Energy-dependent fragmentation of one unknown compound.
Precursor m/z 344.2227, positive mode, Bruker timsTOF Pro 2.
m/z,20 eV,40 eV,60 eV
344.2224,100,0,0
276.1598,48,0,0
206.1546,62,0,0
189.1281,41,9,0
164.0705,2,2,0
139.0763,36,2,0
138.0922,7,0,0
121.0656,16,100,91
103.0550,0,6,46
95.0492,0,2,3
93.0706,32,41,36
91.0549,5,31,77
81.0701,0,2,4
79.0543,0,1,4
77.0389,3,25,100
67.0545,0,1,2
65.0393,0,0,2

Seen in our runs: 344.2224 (C21H30NO3+) tops the low-energy scan, 77.0389 (C6H5+) tops the high-energy scan.
Adduct	[M+H]+
Fragments	276.1598 C16H22NO3+; 206.1546 C13H20NO+; 189.1281 C13H17O+; 139.0763 C8H11O2+; 121.0656 C8H9O+; 103.0550 C8H7+; 93.0706 C7H9+; 91.0549 C7H7+
Formula	C21H29NO3
Smiles	O=C(NCCc1ccc(OC2CCCC2)cc1)C1CC12CCOCC2
